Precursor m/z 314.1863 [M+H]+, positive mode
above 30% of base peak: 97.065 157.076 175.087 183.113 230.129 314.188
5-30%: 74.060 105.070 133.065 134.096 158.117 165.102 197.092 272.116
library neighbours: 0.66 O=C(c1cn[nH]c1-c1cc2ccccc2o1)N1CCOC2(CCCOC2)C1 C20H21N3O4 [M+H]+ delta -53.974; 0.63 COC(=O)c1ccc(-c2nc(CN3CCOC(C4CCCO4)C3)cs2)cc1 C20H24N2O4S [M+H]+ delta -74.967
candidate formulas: C18H23N3O2 (0.0 ppm), C15H27ClF3N (+2.0 ppm), C10H27N5O4S (+2.1 ppm), C13H26F3N3S (-3.0 ppm); 13 CHNOPSFCl formulas within 5 ppm
formula: C18H23N3O2
fragments: 230.129 C13H16N3O+; 175.087 C10H11N2O+; 158.117 C8H16NO2+; 157.076 C10H9N2+; 134.096 C9H12N+; 105.070 C8H9+; 97.065 C6H9O+; 74.060 C3H8NO+
smiles: c1ccc(-c2cc(CN3CCOC4(CCCOC4)C3)[nH]n2)cc1
instrument: Orbitrap ID-X
collision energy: NCE 30
